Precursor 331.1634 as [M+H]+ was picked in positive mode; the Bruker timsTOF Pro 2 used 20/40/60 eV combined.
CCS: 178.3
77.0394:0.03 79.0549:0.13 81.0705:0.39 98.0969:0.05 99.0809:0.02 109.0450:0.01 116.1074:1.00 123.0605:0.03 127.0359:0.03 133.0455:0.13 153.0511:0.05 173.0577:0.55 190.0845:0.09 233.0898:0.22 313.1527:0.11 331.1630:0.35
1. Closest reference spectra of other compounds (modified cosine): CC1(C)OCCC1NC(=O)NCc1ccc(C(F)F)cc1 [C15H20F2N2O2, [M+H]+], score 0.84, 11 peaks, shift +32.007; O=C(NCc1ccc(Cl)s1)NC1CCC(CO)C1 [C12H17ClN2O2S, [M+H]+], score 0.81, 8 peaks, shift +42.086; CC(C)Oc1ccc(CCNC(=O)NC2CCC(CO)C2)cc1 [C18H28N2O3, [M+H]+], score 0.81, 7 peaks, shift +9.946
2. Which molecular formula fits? C16H21F3N2O2
3. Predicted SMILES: Cc1cc(C(F)(F)F)ccc1CNC(=O)NC1CCC(CO)C1
